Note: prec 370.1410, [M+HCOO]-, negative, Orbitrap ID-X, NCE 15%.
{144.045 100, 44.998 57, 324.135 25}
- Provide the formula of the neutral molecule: C18H19N3O3
- What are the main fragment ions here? 324.135 C18H18N3O3-; 144.045 C9H6NO-
- Give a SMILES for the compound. Cn1cccc1C(O)CCNC(=O)c1cc(-c2ccccc2)on1
